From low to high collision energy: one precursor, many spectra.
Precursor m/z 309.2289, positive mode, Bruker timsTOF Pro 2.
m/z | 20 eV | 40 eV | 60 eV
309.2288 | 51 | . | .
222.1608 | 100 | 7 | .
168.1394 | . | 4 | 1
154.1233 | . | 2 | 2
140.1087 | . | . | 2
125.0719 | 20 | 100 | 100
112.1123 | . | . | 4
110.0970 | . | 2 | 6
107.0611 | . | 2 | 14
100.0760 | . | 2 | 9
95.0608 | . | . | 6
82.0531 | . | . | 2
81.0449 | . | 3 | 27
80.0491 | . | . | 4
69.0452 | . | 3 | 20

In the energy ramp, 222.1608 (C12H20N3O+) starts as the base peak and 125.0719 (C6H9N2O+) ends as it.
Adduct	[M+H]+
Fragments	222.1608 C12H20N3O+, 125.0719 C6H9N2O+, 107.0611 C6H7N2+, 81.0449 C4H5N2+, 69.0452 C3H5N2+
Formula	C16H28N4O2
Smiles	OC(CN1CCC(CN2CCOCC2)CC1)Cn1cccn1
